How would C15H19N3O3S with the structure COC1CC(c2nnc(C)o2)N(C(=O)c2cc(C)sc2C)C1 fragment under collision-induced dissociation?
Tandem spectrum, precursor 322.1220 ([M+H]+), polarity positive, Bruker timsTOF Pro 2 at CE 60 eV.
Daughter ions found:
139.0216 100
111.0265 67
77.0392 32
78.0469 17
67.0548 13
70.9957 9
85.0113 4
65.0392 3
82.9961 2
CCS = 173.8
